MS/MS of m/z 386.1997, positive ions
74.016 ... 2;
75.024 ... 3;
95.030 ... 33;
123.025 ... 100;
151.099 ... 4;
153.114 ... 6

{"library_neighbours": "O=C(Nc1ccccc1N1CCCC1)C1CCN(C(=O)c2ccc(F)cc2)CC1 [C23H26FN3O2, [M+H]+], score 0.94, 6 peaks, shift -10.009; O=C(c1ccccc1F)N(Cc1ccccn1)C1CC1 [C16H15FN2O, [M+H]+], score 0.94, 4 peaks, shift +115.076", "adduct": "[M+H]+", "formula": "C20H24FN5O2", "fragments": "123.025 C7H4FO+, 95.030 C6H4F+", "smiles": "O=C(c1ccc(F)cc1)N1CCCC(C(=O)N2CCC(c3nnc[nH]3)CC2)C1", "instrument": "Bruker timsTOF Pro 2", "collision_energy": "60 eV", "ccs": "188.9"}
